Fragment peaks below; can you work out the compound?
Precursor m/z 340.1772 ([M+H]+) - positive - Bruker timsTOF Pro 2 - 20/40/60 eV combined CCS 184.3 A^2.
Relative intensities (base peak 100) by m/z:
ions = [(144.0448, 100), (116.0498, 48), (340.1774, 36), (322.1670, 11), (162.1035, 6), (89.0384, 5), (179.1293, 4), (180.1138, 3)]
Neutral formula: C18H21N5O2. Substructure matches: amide; alcohol; benzene ring; indole. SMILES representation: Cn1cnnc1C1CC(O)C(CNC(=O)c2ccc3cc[nH]c3c2)C1.
